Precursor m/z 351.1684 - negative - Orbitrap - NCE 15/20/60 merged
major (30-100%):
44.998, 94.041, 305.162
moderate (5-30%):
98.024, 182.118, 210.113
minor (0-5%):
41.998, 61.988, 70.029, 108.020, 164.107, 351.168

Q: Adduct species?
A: [M+HCOO]-
Q: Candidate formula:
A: C15H22N4O3
Q: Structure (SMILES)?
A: O=C(NC1CCC(CO)CC1)C1CC(=O)N(c2cn[nH]c2)C1
